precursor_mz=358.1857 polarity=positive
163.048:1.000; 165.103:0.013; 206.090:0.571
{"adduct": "[M+H]+", "neutral_mass": "357.1776", "formula": "C16H22F3N5O", "fragments": "206.090 C8H11F3N3+; 163.048 C6H6F3N2+", "rdbe": "7", "smiles": "C(c1nccn1CC(F)(F)F)N(C)CC1CCOC1c1cnn(C)c1", "instrument": "Bruker timsTOF Pro 2", "collision_energy": "stepped 20/40/60 eV", "ccs": "178.5"}
